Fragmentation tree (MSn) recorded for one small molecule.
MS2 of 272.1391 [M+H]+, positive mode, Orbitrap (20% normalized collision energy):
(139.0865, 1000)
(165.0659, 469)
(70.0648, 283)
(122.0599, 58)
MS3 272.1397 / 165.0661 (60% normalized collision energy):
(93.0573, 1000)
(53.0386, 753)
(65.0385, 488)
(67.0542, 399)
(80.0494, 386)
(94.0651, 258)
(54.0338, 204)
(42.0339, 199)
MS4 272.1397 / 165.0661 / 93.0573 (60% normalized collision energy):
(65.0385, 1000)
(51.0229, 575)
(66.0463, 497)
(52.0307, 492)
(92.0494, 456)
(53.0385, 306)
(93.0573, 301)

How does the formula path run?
C15H18N3O2+, minus C7H9N gives C8H9N2O2+, minus C2H2NO2 gives C6H7N+
Question: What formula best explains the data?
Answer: C15H17N3O2
Question: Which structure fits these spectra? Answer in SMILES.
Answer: Cc1ccc(NC(=O)N2CCCC2c2ccon2)cc1
